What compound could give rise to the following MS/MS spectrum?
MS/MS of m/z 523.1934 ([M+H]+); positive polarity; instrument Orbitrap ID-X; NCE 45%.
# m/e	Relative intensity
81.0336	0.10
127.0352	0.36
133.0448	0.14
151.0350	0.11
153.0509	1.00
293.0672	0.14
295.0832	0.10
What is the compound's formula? C23H28F2N6O4S
SMILES: CCCSc1nc(NC2CC2c2ccc(F)c(F)c2)c2nnn(C3CC(OCCO)C(O)C3O)c2n1
What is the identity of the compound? Ticagrelor
